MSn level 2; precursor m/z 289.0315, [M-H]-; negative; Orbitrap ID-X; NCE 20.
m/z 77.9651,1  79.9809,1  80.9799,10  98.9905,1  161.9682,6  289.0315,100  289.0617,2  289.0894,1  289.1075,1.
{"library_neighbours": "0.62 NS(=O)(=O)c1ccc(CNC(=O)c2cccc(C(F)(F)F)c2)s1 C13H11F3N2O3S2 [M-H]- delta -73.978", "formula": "C10H14N2O4S2", "smiles": "O=S(N)(=O)c1cc(C(=O)NC2(C)CCOC2)cs1"}
